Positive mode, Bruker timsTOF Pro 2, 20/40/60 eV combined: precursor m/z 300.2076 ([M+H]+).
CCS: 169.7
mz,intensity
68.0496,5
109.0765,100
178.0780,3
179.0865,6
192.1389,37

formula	C18H25N3O
smiles	Cc1n[nH]c(C)c1CNCC1CCCOC1c1ccccc1
